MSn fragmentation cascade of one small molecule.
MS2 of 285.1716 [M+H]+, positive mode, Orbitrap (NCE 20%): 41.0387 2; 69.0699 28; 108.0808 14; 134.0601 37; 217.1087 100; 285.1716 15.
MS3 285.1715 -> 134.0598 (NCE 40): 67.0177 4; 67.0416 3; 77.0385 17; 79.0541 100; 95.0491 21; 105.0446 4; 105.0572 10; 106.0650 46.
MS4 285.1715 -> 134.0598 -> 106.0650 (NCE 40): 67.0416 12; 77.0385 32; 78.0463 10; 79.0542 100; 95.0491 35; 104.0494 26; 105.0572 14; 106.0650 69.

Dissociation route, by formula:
C16H21N4O+ -(C8H13N3)-> C8H8NO+ -(CO)-> C7H8N+
1. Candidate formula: C16H20N4O
2. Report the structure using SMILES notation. CC(C1CC1)n1cc(NC(=O)c2cc[nH]c2C2CC2)cn1
